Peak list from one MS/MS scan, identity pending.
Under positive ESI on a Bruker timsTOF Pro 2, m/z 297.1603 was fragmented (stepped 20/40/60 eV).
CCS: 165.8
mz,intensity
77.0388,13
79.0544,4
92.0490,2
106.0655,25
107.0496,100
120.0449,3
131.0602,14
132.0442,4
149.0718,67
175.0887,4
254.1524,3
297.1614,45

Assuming [M+H]+, subtracting the adduct gives 297.1603 - 1.0073 = 296.1530 Da for the neutral.
Formula: C18H20N2O2, +1.8 ppm, RDBE 10 (one of 24 candidates at 10 ppm).
Fragment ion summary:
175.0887 C10H11N2O+, loss of C8H10O
149.0718 C8H9N2O+, loss of C10H12O
132.0442 C8H6NO+, loss of C10H15NO
131.0602 C8H7N2+, loss of C10H14O2
120.0449 C7H6NO+, loss of C11H15NO
107.0496 C7H7O+, loss of C11H14N2O; hydroxybenzyl
106.0655 C7H8N+, loss of C11H13NO2
79.0544 C6H7+, loss of C12H14N2O2
77.0388 C6H5+, loss of C12H16N2O2; phenyl
Candidate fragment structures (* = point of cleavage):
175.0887 *C(C)Nc1ccc2c(c1)C(=O)NC2
149.0718 *Nc1ccc2c(c1)C(=O)NC2
132.0442 *c1ccc2c(c1)C(=O)NC2
107.0496 *Cc1ccc(O)cc1
It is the C18H20N2O2 compound drawn as CC(CCc1ccc(O)cc1)Nc1ccc2c(c1)C(=O)NC2.
